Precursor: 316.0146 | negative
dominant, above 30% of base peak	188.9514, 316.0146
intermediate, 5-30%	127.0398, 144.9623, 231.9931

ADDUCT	[M-H]-
FORMULA	C13H13Cl2NO4
PRECURSOR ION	C13H12Cl2NO4-
FRAGMENTS	231.9931 C9H8Cl2NO2-, 144.9623 C6H3Cl2-, 127.0398 C6H7O3-
RDBE	7
SMILES	c1(C(=O)N2CCOC(CC(=O)O)C2)cccc(Cl)c1Cl
NAME	2-[4-(2,3-dichlorobenzoyl)morpholin-2-yl]acetic acid
INSTRUMENT	Bruker timsTOF Pro 2
COLLISION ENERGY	20 eV
CCS	176.0
